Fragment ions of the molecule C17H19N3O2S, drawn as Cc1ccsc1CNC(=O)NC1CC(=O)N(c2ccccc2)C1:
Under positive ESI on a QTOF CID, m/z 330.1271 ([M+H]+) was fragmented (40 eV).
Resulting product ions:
# >30%
111.027; 160.076; 203.082
# 5-30%
117.058; 118.066; 132.081; 161.075
# <5%
77.040; 104.050; 115.055
CCS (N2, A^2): 253.4
